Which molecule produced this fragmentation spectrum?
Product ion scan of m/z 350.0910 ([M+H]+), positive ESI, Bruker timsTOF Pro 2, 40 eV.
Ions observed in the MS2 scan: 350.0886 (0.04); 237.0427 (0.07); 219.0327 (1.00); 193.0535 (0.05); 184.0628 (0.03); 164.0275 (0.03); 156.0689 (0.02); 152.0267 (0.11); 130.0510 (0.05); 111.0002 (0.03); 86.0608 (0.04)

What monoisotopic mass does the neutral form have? 349.0829. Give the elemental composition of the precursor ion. C16H17ClN3O4+. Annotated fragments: 219.0327 C11H8ClN2O+; 193.0535 C10H10ClN2+; 130.0510 C5H8NO3+; 86.0608 C4H8NO+. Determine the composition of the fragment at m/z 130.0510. C5H8NO3+. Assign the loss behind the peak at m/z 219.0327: C5H9NO3. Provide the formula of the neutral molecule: C16H16ClN3O4. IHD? 10. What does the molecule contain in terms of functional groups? carboxylic acid, amide, benzene ring, morpholine, pyrazole, aryl chloride. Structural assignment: c1cc(Cl)cc(-n2ncc(C(=O)N3CCOCC3C(=O)O)c2C)c1. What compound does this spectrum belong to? 4-[1-(3-chlorophenyl)-5-methyl-1H-pyrazole-4-carbonyl]morpholine-3-carboxylic acid.
